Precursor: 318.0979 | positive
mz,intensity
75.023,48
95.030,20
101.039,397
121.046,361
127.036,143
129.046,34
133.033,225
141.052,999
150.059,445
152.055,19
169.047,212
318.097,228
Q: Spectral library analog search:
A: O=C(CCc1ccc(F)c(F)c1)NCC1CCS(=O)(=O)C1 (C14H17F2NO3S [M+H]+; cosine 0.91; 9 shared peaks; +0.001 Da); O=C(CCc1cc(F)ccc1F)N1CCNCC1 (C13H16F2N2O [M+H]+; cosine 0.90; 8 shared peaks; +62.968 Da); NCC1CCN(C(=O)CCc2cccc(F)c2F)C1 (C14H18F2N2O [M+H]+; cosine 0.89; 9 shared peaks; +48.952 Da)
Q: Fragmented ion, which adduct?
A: [M+H]+
Q: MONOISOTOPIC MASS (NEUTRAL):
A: 317.0897
Q: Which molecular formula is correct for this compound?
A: C14H17F2NO3S
Q: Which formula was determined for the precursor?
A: C14H18F2NO3S+
Q: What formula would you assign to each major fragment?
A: 150.059 C5H12NO2S+, 141.052 C8H7F2+, 133.033 C5H9O2S+
Q: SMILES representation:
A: C1CC(CNC(=O)CCc2cc(F)ccc2F)CS1(=O)=O
Q: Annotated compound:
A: 3-(2,5-difluorophenyl)-N-[(1,1-dioxo-1lambda6-thiolan-3-yl)methyl]propanamide
Q: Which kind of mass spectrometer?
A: Bruker timsTOF Pro 2
Q: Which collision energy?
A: stepped 20/40/60 eV
Q: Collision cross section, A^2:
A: 166.4
